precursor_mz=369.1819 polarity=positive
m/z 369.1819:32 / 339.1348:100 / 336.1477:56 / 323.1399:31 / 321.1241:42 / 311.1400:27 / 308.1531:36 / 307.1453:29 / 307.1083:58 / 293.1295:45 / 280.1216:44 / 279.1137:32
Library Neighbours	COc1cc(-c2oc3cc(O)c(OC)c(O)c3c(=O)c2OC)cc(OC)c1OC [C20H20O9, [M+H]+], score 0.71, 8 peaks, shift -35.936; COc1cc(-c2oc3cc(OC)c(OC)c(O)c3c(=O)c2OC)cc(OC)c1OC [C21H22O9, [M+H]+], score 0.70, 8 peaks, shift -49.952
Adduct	[M+H]+
Formula	C21H24N2O4
Fragments	339.1348 C19H19N2O4+; 336.1477 C20H20N2O3+; 321.1241 C19H17N2O3+; 308.1531 C19H20N2O2+; 307.1083 C18H15N2O3+; 293.1295 C18H17N2O2+; 280.1216 C17H16N2O2+; 279.1137 C17H15N2O2+
Groups	methoxy, benzene ring, pyrazole
Smiles	CCOc1ccc(-c2cn(C)nc2-c2cc(OC)c(OC)c(OC)c2)cc1
Name	Tubulin inhibitor 1
Instrument	Orbitrap ID-X
Collision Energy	NCE 45%
